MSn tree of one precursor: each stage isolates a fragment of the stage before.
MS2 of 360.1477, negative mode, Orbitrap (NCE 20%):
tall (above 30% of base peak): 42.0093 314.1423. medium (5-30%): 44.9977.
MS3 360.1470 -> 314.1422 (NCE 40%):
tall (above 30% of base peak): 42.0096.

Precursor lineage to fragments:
C17H19FN5O3- -(CH2O2)-> C16H17FN5O-
{"adduct": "[M+HCOO]-", "formula": "C16H18FN5O", "smiles": "CCCCn1nnnc1NCc1ccc(-c2ccc(F)cc2)o1"}
